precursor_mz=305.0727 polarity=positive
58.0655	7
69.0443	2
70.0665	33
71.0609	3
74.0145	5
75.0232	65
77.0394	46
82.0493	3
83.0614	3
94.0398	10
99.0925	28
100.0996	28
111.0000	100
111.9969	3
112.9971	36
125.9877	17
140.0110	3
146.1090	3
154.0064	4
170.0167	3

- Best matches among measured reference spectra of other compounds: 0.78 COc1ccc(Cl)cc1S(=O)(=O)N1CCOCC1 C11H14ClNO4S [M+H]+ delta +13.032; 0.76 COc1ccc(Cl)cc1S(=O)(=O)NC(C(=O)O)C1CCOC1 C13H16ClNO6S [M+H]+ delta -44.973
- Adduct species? [M+H]+
- Which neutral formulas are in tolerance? C9H18ClFN2O4S (-1.8 ppm), C12H17ClN2O3S (+1.9 ppm), C10H19ClF2N2S2 (+2.6 ppm); 67 CHNOPSFCl formulas within 10 ppm
- What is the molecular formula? C12H17ClN2O3S
- Which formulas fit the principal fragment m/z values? 111.0000 C6H4Cl+, 99.0925 C5H11N2+, 77.0394 C6H5+, 75.0232 C6H3+, 70.0665 C4H8N+
- What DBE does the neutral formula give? 5
- Resolved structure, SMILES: COc1ccc(Cl)cc1S(=O)(=O)N1CCN(C)CC1
- Which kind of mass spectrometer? Bruker timsTOF Pro 2
- Energy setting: 60 eV
- CCS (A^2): 166.3
